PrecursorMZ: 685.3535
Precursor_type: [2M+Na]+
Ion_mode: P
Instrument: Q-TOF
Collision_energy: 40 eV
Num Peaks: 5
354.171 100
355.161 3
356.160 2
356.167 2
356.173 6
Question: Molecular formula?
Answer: C16H29NO4S
Question: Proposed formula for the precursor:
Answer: C32H58N2NaO8S2+
Question: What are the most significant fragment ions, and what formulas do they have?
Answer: 354.171 C16H29NNaO4S+
